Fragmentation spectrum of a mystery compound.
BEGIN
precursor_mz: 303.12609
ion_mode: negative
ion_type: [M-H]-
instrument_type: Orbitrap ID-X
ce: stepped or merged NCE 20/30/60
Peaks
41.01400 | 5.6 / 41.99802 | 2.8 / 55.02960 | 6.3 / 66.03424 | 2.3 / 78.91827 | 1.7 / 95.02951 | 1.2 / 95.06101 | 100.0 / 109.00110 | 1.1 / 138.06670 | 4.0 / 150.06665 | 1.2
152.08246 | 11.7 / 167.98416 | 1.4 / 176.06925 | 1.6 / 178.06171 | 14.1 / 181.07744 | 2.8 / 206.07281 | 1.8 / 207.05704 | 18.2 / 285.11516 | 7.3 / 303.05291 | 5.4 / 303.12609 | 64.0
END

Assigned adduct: [M-H]-. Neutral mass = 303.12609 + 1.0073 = 304.1334 Da.
Candidates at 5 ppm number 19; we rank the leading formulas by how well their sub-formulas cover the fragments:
C15H17FN4O2 -0.6 ppm, 96%
C12H18F2N4O3 -4.4 ppm, 86%
C10H18ClFN8 +2.2 ppm, 78%
C16H21N2O2P -2.3 ppm, 77%
Since C15H17FN4O2 explains more fragment intensity than any rival, it was chosen (-0.6 ppm, RDBE 9).
Given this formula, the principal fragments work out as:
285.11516 C15H14FN4O-, loss of water (H2O)
178.06171 C8H8N3O2-, loss of C7H8FN
152.08246 C7H10N3O-, loss of C8H6FNO
138.06670 C6H8N3O-, loss of C9H8FNO
95.06101 C5H7N2-, loss of C10H9FN2O2
Pretty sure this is C(C(=O)NCc1ccc(F)cc1)n1c(N)nc(C)c(C)c1=O - formula checks out as C15H17FN4O2.
